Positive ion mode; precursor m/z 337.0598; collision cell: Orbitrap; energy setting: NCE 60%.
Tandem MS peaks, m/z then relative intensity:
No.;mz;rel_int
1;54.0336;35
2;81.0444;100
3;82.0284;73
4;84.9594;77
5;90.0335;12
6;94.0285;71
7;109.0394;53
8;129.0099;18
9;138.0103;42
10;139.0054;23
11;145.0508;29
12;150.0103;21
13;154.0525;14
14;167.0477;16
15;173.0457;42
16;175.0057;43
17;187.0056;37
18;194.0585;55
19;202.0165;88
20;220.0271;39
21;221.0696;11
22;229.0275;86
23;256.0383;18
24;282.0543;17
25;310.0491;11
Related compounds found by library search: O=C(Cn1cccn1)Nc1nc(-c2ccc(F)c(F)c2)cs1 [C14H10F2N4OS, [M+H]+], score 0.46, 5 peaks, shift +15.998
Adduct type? [M+H]+
What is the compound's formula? C16H9ClN6O
Connectivity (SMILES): Clc1ccccc1-n1ncc2c1ncn1nc(-c3ccco3)nc21
